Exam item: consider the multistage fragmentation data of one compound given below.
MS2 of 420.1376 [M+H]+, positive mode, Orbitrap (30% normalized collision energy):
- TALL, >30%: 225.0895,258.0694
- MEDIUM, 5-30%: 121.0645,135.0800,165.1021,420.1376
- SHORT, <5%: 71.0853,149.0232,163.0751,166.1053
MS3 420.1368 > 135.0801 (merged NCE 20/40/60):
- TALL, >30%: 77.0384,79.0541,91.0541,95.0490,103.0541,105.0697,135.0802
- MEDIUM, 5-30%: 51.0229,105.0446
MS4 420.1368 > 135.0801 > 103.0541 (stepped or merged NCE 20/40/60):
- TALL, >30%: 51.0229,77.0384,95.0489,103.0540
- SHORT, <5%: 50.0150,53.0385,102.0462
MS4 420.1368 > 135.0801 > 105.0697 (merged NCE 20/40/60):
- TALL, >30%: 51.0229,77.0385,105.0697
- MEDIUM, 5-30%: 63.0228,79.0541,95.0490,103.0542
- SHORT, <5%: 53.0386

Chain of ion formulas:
C23H22N3O3S+ -(C14H11N3O2S)-> C9H11O+ -(CH4O)-> C8H7+
C23H22N3O3S+ -(C14H11N3O2S)-> C9H11O+ -(CH2O)-> C8H9+
FORMULA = C23H21N3O3S
SMILES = COc1cccc(CCC(=O)Nc2ccc3c(c2)Sc2ncccc2C(=O)N3C)c1
